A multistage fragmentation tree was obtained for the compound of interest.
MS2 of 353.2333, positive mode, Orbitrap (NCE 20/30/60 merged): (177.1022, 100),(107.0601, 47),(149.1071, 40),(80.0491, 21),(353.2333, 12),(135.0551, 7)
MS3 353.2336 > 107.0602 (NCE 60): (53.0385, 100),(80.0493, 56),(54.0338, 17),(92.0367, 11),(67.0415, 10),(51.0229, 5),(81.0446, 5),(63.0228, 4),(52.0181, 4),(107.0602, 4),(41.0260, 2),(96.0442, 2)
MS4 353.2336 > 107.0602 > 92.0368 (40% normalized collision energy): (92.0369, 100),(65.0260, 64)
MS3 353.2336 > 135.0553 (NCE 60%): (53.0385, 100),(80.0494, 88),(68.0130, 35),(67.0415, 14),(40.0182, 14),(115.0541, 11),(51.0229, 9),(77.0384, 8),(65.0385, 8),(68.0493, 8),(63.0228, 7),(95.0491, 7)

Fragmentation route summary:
C21H29N4O+ -(C15H22N2O)-> C6H7N2+ -(CH3)-> C5H4N2+
C21H29N4O+ -(C14H22N2)-> C7H7N2O+
1. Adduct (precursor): [M+H]+
2. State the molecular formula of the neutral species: C21H28N4O
3. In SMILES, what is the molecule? CCCn1ncc(C(=O)NCC2CCN(c3ccccc3)C2)c1C1CC1
4. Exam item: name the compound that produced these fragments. 5-cyclopropyl-N-[(1-phenylpyrrolidin-3-yl)methyl]-1-propyl-1H-pyrazole-4-carboxamide
